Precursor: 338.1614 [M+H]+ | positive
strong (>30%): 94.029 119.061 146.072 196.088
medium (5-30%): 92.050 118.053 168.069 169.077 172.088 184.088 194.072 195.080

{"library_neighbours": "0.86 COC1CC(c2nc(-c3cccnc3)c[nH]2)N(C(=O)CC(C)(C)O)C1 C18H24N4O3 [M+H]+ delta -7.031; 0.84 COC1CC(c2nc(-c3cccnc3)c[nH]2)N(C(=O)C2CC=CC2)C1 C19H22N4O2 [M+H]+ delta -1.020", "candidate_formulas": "C18H19N5O2 (+0.7 ppm), C10H23N7O4S (+2.7 ppm), C14H25ClFN3O3 (-8.1 ppm); 37 CHNOPSFCl formulas within 10 ppm", "formula": "C18H19N5O2", "smiles": "COC1CC(c2nc(-c3cccnc3)c[nH]2)N(C(=O)c2ccc[nH]2)C1", "instrument": "Bruker timsTOF Pro 2", "collision_energy": "60 eV", "ccs": "181.5"}
